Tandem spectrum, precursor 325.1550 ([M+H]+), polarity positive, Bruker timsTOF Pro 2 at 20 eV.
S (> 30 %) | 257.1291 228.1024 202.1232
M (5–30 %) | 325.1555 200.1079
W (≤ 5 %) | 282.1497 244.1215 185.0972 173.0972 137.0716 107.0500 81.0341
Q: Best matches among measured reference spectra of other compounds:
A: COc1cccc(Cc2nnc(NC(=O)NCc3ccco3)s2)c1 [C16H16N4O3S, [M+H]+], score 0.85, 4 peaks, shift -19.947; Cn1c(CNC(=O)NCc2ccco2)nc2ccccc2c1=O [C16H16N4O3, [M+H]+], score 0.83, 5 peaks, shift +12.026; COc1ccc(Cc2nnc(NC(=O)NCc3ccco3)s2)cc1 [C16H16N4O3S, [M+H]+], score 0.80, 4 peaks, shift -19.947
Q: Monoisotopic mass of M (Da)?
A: 324.1474
Q: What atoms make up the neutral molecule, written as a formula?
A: C19H20N2O3
Q: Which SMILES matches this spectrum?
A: O=C(NCc1ccco1)N1CCCC2(C=Cc3ccccc3O2)C1
